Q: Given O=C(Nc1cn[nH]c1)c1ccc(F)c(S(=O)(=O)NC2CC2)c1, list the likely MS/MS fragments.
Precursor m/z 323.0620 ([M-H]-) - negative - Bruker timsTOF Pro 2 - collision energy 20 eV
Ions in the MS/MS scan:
# mass/charge,rel. int.
176.0505,0.03
193.0199,0.03
204.0585,0.06
219.0217,0.04
232.0894,0.07
275.0475,0.04
303.0563,1.00
323.0578,0.02
CCS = 176.5
